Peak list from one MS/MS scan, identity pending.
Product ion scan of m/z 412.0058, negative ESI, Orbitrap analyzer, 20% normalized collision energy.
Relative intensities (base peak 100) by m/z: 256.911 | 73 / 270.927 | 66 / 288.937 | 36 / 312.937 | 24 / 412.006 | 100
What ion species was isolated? [M-H]-
Deduce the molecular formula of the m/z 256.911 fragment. C8H3BrClN2O-
Which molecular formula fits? C16H17BrClN3O3
Degree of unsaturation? 9
Which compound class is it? Benzodiazines
Predicted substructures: ketone, alcohol, secondary amine, benzene ring, piperidine, pyrimidine, aryl chloride
Which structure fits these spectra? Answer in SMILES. O=C(CC1NCCCC1O)Cn1cnc2cc(Br)c(Cl)cc2c1=O
Best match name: Halofuginone
Name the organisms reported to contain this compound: Hydrangea febrifuga
